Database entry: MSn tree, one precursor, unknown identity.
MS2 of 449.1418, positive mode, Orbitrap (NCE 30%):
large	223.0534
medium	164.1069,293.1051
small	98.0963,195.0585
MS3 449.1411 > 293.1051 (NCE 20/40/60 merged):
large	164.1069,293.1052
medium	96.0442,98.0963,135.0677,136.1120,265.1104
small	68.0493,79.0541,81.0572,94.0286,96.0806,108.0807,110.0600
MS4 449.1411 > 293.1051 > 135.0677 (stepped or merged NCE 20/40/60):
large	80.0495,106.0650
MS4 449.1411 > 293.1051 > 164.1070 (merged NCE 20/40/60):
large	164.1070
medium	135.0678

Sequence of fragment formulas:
C21H26ClN4O3S+ -(C6H8N2OS)-> C15H18ClN2O2+ -(C5H4ClNO)-> C10H14NO+
1. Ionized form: [M+H]+
2. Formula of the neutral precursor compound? C21H25ClN4O3S
3. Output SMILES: Cc1nc2n(c(=O)c1C)C(CC(=O)N1CCC(COc3ccncc3Cl)CC1)CS2
